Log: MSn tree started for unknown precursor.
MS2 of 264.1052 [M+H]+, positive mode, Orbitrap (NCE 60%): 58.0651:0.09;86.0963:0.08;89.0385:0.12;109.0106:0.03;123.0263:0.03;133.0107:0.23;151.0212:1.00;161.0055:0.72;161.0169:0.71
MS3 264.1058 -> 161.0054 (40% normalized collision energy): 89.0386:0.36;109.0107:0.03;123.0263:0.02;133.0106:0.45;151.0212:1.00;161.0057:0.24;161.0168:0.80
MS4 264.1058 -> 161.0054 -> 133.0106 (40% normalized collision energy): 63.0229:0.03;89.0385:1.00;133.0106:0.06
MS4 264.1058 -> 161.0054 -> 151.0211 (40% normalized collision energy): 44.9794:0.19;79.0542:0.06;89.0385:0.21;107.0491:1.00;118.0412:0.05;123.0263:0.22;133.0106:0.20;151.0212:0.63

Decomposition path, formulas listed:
C14H18NO2S+ -(C5H13NO)-> C9H5OS+ -(CO)-> C8H5S+
Formula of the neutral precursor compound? C14H17NO2S. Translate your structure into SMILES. c1csc2ccc(C(=O)N(CC)CC(C)O)cc12.
